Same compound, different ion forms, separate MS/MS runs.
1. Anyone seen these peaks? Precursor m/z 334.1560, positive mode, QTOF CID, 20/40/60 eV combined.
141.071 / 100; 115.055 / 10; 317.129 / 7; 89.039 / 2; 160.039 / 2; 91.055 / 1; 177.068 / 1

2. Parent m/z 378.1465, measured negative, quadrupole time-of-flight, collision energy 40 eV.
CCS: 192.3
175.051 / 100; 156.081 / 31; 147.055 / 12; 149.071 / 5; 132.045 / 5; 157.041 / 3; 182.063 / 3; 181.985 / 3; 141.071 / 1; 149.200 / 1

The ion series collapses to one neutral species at 333.1487 from 334.1560 as [M+H]+, 333.1483 from 378.1465 as [M+HCOO]-.
{"formula": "C20H19N3O2", "fragments": "from the [M+HCOO]- precursor, 175.051 C9H7N2O2-, 156.081 C11H10N-, 149.071 C8H9N2O-, 147.055 C8H7N2O-, 132.045 C8H6NO-", "smiles": "c1(CNC(=O)NCc2cccc(C(N)=O)c2)ccc2ccccc2c1"}
